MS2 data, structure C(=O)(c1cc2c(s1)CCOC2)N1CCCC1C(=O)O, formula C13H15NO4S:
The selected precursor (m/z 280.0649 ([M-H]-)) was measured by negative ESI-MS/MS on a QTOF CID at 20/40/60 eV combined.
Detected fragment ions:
strong	109.012 [C6H5S-] 139.022 [C7H7OS-] 160.077 206.065 [C11H12NOS-] 236.076 [C12H14NO2S-] 280.066 [C13H14NO4S-]
medium	154.033 [C7H8NOS-]
weak	132.044
Collision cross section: 168.6
